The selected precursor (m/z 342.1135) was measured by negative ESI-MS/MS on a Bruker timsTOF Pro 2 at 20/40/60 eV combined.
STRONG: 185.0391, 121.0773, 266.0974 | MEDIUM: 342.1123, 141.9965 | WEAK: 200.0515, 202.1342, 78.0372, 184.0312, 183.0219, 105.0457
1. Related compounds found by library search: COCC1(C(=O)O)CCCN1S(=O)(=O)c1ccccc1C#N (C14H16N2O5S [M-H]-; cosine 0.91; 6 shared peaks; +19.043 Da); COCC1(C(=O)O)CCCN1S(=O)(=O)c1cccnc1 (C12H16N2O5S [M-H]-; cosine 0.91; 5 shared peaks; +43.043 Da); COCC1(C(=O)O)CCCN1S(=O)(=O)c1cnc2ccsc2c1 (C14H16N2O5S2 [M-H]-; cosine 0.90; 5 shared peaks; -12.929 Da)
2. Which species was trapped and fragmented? [M-H]-
3. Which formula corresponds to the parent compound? C14H21N3O5S
4. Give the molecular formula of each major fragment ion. 266.0974 C12H16N3O2S-, 200.0515 C7H10N3O2S-, 185.0391 C7H9N2O2S-, 141.9965 C5H4NO2S-, 121.0773 C7H9N2-
5. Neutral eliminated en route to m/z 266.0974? C2H4O3
6. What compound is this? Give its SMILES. COCC1(C(=O)O)CCCN1S(=O)(=O)c1ccc(N(C)C)nc1
